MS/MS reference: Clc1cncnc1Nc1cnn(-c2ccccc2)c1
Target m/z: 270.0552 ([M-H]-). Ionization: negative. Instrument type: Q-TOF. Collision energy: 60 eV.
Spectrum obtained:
mass/charge | RA
--- | ---
88.006 | 4.0
103.019 | 2.7
117.046 | 48.1
130.029 | 32.7
141.046 | 100.0
142.042 | 7.6
157.041 | 4.7
165.046 | 4.3
205.051 | 4.9
206.061 | 6.7
CCS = 160.7
